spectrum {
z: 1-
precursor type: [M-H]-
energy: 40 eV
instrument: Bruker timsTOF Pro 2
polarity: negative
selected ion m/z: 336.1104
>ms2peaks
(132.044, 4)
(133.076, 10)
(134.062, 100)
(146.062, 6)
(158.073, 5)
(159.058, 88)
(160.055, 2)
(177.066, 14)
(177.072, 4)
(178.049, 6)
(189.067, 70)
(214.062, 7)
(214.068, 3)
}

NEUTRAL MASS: 337.1175
FRAGMENTS: 159.058 C9H7N2O-, 146.062 C9H8NO-, 134.062 C8H8NO-
FORMULA: C17H15N5O3
GROUPS: amide, pyridine
SMILES: O=C(NCc1nc(-c2ccncc2)no1)c1cc2c([nH]c1=O)CCC2
NAME: 2-oxo-N-{[3-(pyridin-4-yl)-1,2,4-oxadiazol-5-yl]methyl}-1H,2H,5H,6H,7H-cyclopenta[b]pyridine-3-carboxamide
